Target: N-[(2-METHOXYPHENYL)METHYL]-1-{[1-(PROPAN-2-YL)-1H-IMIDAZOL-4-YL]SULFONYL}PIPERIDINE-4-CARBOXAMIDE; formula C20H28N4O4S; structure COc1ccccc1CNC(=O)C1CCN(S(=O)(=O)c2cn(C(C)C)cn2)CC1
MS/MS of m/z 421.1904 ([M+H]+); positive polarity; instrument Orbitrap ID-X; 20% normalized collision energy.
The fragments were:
Mz 421.1902 Int 100
Mz 121.0646 Int 100
Mz 284.1065 Int 17
Mz 299.1175 Int 9
Mz 256.1111 Int 4
Mz 111.0914 Int 3
Mz 231.1491 Int 2
